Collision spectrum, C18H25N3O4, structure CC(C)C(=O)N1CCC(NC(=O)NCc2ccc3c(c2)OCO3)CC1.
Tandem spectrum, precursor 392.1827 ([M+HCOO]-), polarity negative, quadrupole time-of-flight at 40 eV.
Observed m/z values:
86.061; 100 = C4H8NO- / 148.041; 46 = C8H6NO2- / 120.045; 39 = C7H6NO- / 259.108; 36 / 346.181; 31 = C18H24N3O4- / 195.111; 31 / 121.028; 27 / 146.025; 26 = C8H4NO2-
CCS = 204.0
